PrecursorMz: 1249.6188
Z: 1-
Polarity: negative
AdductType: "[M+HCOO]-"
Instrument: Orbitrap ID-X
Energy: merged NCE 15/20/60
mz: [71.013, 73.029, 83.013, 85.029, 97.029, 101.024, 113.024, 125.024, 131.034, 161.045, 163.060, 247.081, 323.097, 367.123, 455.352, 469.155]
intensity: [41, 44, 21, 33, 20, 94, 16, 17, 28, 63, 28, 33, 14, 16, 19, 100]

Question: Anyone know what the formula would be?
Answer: C59H96O25
Question: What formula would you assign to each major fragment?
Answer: 469.155 C18H29O14-; 161.045 C6H9O5-; 101.024 C4H5O3-; 73.029 C3H5O2-; 71.013 C3H3O2-
Question: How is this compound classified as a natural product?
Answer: Terpenoids / Triterpenoids
Question: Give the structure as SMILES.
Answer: CC1OC(OC2C(CO)OC(OCC3OC(OC(=O)C45CCC(C)(C)CC4C4=CCC6C7(C)CCC(OC8OCC(O)C(O)C8OC8OC(C)C(O)C(O)C8O)C(C)(C)C7CCC6(C)C4(C)CC5)C(O)C(O)C3O)C(O)C2O)C(O)C(O)C1O
Question: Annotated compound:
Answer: Hederasaponin B
